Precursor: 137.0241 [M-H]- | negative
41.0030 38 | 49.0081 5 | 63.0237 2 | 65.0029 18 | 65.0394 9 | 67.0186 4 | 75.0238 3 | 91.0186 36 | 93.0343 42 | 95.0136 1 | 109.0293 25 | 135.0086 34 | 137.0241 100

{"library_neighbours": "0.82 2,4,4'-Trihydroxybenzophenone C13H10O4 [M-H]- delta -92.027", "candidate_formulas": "C5H8F2S (-0.7 ppm), C7H6O3 (-2.3 ppm)", "formula": "C7H6O3", "precursor_ion": "C7H5O3-", "neutral_losses": "CO (carbon monoxide) to 109.0293", "class": "Organic oxygen compounds > Organooxygen compounds > Carbonyl compounds", "np_class": "Shikimates and Phenylpropanoids > Phenolic acids (C6-C1)", "smiles": "O=Cc1ccc(O)cc1O", "name": "2,4-DIHYDROXYBENZALDEHYDE", "main_family": "Moraceae", "instrument": "Orbitrap ID-X, MSn scans merged into one pseudo-MS2", "collision_energy": "stepped or merged NCE 20/30/40/60"}
